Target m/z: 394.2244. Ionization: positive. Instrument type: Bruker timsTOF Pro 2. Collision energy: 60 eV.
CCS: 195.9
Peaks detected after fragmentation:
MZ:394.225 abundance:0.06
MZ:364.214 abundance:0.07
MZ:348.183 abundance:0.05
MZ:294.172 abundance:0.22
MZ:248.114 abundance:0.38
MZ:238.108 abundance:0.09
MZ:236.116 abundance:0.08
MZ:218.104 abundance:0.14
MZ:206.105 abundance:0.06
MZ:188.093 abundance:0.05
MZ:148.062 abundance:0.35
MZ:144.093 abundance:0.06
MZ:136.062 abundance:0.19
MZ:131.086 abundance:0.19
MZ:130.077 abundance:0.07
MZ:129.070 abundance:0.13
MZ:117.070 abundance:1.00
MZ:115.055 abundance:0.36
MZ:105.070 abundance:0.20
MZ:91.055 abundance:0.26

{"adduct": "[M+H]+", "formula": "C22H27N5O2", "groups": "alcohol, aniline nitrogen, benzene ring, imidazole, pyrimidine", "smiles": "CC1(C)CN(c2ncnc3c2ncn3CC2(CO)COC2)CCc2ccccc21"}
